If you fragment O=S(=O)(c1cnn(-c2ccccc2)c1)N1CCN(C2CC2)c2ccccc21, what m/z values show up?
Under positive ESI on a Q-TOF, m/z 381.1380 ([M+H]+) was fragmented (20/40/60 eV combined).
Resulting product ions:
89.0611; 16 | 91.0565; 13 | 115.0717; 4 | 130.0645; 27 | 131.0620; 28 | 132.0651; 19 | 132.0696; 100 | 144.0759; 7 | 145.0786; 10 | 159.0565; 10 | 159.0900; 18 | 173.1078; 85 | 174.1166; 49 | 205.0954; 3 | 279.1645; 3 | 339.0931; 25 | 340.1022; 12 | 341.0984; 19 | 381.1422; 8
CCS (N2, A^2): 205.9
